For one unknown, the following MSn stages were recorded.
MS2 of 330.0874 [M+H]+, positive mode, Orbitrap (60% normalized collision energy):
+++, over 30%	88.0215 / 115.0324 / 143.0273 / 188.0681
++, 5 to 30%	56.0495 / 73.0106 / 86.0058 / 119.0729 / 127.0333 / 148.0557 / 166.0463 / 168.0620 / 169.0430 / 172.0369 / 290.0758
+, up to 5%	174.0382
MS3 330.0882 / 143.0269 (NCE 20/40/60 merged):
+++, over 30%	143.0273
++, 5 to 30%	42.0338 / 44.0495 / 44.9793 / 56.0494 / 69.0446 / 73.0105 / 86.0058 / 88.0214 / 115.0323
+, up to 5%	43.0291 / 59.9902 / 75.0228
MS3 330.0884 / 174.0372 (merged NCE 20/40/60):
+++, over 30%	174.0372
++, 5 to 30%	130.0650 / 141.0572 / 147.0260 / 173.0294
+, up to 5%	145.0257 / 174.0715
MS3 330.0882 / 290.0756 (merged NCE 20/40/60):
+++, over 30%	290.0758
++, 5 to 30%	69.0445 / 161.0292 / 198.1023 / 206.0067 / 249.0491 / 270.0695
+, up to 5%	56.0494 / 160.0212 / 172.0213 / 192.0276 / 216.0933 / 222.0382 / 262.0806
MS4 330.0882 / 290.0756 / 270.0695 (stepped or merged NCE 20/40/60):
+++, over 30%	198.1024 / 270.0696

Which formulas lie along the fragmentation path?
C14H15F3N3OS+, minus C9H8F3N gives C5H7N2OS+
C14H15F3N3OS+, minus F2H2 gives C14H13FN3OS+, minus FH gives C14H12N3OS+
Molecular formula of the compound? C14H14F3N3OS. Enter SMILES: O=C1CSC(N2CCN(c3cccc(C(F)(F)F)c3)CC2)=N1.
